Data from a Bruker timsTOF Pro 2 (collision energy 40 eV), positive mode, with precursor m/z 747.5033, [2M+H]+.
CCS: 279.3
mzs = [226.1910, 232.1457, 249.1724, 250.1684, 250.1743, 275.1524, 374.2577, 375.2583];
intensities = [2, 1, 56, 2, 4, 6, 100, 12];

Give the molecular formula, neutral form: C20H31N5O2
Propose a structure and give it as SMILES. C1(NC(=O)NC2CCCCC2)CCN(C(=O)C2CCc3[nH]ncc3C2)CC1
